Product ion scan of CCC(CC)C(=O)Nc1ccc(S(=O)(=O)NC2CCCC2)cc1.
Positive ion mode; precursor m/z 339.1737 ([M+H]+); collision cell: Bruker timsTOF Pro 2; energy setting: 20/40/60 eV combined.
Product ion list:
[92.051 (117)[C6H6N+]  93.058 (86)[C6H7N+]  108.046 (132)  156.012 (245)[C6H6NO2S+]  190.124 (68)[C12H16NO+]  254.085 (393)[C12H16NO3S+]  271.112 (999)[C12H19N2O3S+]  339.175 (202)[C17H27N2O3S+]]
